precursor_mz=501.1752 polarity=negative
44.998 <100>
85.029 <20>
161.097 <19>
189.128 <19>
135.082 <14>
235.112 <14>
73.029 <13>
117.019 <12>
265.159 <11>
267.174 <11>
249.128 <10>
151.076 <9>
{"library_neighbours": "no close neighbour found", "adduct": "[M+HCOO]-", "neutral_mass": "456.1784", "candidate_formulas": "C23H27F3O6 (+2.2 ppm), C25H28O8 (-3.1 ppm), C17H29FN2O11 (+3.2 ppm); 120 CHNOPSFCl formulas within 5 ppm", "formula": "C25H28O8", "fragments": "189.128 C13H17O-, 161.097 C11H13O-, 151.076 C9H11O2-, 135.082 C9H11O-, 85.029 C4H5O2-, 73.029 C3H5O2-, 44.998 CHO2-", "name": "Dehydroaustinol", "smiles": "CC12CCC3(C=CC(=O)OC3(C)C)C(=C)C13OC14C(=O)OC(C)(C(=C)C12C(=O)OC4C)C3O", "main_genus": "Penicillium", "instrument": "Orbitrap ID-X", "collision_energy": "NCE 60"}
